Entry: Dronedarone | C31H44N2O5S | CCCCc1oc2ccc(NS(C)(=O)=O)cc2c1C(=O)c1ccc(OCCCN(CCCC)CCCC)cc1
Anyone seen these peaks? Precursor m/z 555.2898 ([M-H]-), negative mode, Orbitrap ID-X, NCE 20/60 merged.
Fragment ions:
medium: [356.058	320.128 [C20H18NO3-]	307.120 [C19H17NO3-]	306.112 [C19H16NO3-]	305.105 [C19H15NO3-]	277.073	93.034 [C6H5O-]	78.986 [CH3O2S-]	76.970 [CHO2S-]	63.962 [O2S-]]
strong: [555.288 [C31H43N2O5S-]	308.128 [C19H18NO3-]]
